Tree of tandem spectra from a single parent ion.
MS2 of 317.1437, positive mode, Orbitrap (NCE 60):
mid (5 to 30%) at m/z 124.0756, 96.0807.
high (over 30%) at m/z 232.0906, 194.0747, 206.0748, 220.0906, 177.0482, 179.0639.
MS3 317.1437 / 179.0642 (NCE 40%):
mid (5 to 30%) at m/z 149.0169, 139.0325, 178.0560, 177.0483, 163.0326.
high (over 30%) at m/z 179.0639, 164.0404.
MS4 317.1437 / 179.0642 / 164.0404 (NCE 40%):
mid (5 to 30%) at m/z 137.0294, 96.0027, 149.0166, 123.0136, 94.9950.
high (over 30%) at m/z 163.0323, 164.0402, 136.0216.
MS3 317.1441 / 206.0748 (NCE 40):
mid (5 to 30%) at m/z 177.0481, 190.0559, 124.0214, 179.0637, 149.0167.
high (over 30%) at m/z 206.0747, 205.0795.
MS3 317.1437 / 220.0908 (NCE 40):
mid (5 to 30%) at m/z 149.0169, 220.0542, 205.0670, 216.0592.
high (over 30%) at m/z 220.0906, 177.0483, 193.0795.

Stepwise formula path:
C16H21N4OS+, minus C7H10N2O gives C9H11N2S+, minus CH3 gives C8H8N2S+
C16H21N4OS+, minus C6H9NO gives C10H12N3S+
C16H21N4OS+, minus C5H7NO gives C11H14N3S+
ADDUCT: [M+H]+
FORMULA: C16H20N4OS
SMILES: C1CC(=O)N2CCN(c3nc(CC)nc4c(C)csc34)CC12
NAME: 2-{2-ethyl-7-methylthieno[3,2-d]pyrimidin-4-yl}-octahydropyrrolo[1,2-a]pyrazin-6-one
